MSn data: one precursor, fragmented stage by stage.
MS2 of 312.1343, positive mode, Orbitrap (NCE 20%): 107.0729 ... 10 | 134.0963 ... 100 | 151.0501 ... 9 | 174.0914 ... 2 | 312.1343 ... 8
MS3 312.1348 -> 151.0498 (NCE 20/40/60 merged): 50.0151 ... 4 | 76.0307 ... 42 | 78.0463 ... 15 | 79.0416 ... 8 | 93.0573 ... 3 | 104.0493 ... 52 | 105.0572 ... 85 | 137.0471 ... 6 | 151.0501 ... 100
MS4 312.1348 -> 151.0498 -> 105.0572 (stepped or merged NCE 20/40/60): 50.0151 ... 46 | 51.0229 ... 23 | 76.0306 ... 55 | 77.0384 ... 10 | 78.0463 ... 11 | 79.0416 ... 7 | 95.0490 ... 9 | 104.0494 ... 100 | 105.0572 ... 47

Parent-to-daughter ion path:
C17H18N3O3+ -(C10H11NO)-> C7H7N2O2+ -(NO2)-> C7H7N+
{"adduct": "[M+H]+", "formula": "C17H17N3O3", "smiles": "Cc1cccc(NC2CCN(c3cccc([N+](=O)[O-])c3)C2=O)c1"}
